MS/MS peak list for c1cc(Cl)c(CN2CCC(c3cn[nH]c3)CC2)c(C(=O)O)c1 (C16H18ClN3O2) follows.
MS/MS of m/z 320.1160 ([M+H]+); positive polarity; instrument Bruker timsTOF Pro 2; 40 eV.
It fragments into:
strong (>30%): 169.0059 [C8H6ClO2+]
medium (5-30%): 180.0218 [C9H7ClNO+] 302.1062 [C16H17ClN3O+] 320.1172 [C16H19ClN3O2+]
weak (<5%): 77.0397 [C6H5+] 84.0818 [C5H10N+] 95.0611 [C5H7N2+] 107.0611 [C6H7N2+] 113.0163 [C6H6Cl+] 125.0157 [C7H6Cl+] 134.0369 135.0926 [C8H11N2+] 152.1189 [C8H14N3+] 153.0109 [C8H6ClO+] 208.0528 [C11H11ClNO+]
